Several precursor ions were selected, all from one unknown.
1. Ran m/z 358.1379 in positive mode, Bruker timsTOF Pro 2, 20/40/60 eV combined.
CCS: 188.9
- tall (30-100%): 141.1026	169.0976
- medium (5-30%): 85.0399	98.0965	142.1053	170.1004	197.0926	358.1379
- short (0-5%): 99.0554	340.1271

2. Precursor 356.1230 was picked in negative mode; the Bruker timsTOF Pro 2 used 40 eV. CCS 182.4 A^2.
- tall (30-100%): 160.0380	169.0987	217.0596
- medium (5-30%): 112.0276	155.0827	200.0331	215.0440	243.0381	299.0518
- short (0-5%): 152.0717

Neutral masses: 357.1306 from 358.1379 as [M+H]+, 357.1303 from 356.1230 as [M-H]-.
formula	C16H18F3N3O3
fragments	from the [M-H]- precursor, 217.0596 C9H8F3N2O-, 215.0440 C9H6F3N2O-, 169.0987 C8H13N2O2-, 160.0380 C7H5F3N-, 155.0827 C7H11N2O2-
smiles	CC(C)CC1NC(=O)N(CC(=O)Nc2ccc(C(F)(F)F)cc2)C1=O
